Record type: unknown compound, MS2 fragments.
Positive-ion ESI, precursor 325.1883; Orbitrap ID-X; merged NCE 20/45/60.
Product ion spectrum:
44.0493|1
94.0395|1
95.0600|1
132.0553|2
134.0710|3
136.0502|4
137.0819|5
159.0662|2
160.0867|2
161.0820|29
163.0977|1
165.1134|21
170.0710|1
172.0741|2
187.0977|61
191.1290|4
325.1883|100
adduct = [M+H]+
formula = C16H20N8
smiles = N1(c2nccn3nccc23)CCN(c2ccnc(NCC)n2)CC1
